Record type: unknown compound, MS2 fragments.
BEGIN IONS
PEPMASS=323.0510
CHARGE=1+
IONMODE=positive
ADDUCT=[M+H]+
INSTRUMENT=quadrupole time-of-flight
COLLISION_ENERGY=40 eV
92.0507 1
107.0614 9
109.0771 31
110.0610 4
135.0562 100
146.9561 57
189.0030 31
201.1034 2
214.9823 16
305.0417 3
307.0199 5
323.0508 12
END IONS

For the [M+H]+ case the neutral comes to 323.0510 - 1.0073 = 322.0437 Da.
Elemental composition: C13H15BrN4O, +2.5 ppm, RDBE 8.
Fragment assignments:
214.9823 C7H8BrN2O+, loss of C6H8N2
189.0030 C6H10BrN2+, loss of C7H6N2O
146.9561 C3H4BrN2+, loss of C10H12N2O
135.0562 C7H7N2O+, loss of C6H9BrN2
109.0771 C6H9N2+, loss of C7H7BrN2O
Possible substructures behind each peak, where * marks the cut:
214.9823 *C(=O)c1[nH]nc(C(C)C)c1Br
189.0030 *c1[nH]nc(C(C)C)c1Br
146.9561 *c1n[nH]c(*)c1Br
135.0562 *C(=O)Nc1cnccc1C
On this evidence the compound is 4-bromo-N-(4-methylpyridin-3-yl)-3-(propan-2-yl)-1H-pyrazole-5-carboxamide (C13H15BrN4O), SMILES Cc1ccncc1NC(=O)c1[nH]nc(C(C)C)c1Br.
